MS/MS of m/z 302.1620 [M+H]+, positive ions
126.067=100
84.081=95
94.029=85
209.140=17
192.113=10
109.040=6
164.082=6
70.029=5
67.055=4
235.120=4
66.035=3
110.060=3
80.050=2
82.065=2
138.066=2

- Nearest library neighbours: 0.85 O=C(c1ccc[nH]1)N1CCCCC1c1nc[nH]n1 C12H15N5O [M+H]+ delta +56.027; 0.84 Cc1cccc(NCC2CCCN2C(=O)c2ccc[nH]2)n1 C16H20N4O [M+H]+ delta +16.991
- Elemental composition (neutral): C15H19N5O2
- Note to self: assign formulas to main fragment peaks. 126.067 C5H8N3O+, 94.029 C5H4NO+, 84.081 C5H10N+
- Name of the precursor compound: 4-methoxy-N-[1-(1H-pyrrole-2-carbonyl)piperidin-4-yl]pyrimidin-2-amine
- Give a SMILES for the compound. COc1ccnc(NC2CCN(C(=O)c3ccc[nH]3)CC2)n1
- Instrument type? Bruker timsTOF Pro 2
- Energy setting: 40 eV
- CCS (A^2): 169.0
